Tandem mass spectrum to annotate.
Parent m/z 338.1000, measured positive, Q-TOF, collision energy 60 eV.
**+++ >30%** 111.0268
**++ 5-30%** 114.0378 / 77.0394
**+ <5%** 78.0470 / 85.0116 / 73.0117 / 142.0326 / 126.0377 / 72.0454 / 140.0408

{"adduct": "[M+H]+", "formula": "C15H19N3O2S2", "smiles": "Cc1csc(C2CN(C(=O)NCc3cscc3C)CCO2)n1"}
